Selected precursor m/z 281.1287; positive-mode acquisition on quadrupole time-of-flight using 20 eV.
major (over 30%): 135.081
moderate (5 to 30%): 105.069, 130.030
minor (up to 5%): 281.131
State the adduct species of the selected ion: [M+H]+
Enter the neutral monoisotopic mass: 280.1212
Assigned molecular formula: C17H16N2O2
Formula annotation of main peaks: 135.081 C9H11O+; 130.030 C8H4NO+; 105.069 C8H9+
Unsaturation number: 11
Inferred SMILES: COc1ccc(CCNC(=O)c2ccc(C#N)cc2)cc1
